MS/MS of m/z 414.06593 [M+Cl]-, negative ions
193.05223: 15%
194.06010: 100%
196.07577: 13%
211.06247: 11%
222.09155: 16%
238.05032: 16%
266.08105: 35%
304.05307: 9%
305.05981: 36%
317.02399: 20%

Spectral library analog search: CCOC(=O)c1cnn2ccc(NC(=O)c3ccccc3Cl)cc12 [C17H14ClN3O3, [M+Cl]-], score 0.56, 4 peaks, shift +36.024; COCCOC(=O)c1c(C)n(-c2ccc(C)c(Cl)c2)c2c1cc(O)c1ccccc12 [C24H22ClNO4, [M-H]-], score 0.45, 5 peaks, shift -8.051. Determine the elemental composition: C22H18ClNO3. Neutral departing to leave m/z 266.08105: C6H6Cl2. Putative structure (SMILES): CCOC(=O)C1=C(C)NC2=C(C(=O)c3ccccc32)C1c1cccc(Cl)c1. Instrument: Orbitrap ID-X. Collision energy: 60% (normalized).
